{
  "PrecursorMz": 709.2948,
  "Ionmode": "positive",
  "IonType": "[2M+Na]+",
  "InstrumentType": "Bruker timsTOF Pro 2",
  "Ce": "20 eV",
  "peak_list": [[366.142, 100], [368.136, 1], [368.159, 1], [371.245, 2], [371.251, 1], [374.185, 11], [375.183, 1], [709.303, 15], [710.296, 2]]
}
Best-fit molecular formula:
C18H21N3O4
Major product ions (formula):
366.142 C18H21N3NaO4+
